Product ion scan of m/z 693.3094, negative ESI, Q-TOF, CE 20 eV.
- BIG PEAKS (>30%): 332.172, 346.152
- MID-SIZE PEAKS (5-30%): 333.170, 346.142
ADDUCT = [2M-H]-
FORMULA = C14H20F3N5O2
PRECURSOR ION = C28H39F6N10O4-
